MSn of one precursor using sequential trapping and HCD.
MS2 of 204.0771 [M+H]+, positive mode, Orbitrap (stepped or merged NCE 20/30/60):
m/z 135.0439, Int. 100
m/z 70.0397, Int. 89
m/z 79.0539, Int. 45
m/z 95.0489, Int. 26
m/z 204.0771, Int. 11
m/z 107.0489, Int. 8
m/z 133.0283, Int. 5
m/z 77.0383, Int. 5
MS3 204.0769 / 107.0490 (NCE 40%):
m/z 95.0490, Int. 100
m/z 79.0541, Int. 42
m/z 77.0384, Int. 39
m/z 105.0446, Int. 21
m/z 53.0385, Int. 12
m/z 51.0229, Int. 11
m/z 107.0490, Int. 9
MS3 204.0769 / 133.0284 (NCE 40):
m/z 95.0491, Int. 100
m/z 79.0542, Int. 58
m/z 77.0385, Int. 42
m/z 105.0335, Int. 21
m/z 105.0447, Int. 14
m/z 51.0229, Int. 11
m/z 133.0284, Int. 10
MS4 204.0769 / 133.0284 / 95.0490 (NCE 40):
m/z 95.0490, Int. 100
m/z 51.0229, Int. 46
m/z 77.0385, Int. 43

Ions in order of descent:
C10H10N3O2+, minus C3H3N3O gives C7H7O+
C10H10N3O2+, minus C2H5N3 gives C8H5O2+
Q: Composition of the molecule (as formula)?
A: C10H9N3O2
Q: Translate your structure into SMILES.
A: O=C(O)c1ccccc1Cn1cncn1
